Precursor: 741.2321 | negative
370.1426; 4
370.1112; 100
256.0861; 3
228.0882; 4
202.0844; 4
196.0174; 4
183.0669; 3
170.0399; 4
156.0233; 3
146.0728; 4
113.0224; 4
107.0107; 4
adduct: [2M-H]-
formula: C18H15F2N5O2
smiles: O=C(CNC(=O)c1cc(F)cc(F)c1)Nc1cnn(Cc2ccncc2)c1
instrument: Bruker timsTOF Pro 2
collision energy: 20/40/60 eV combined
ccs: 256.5
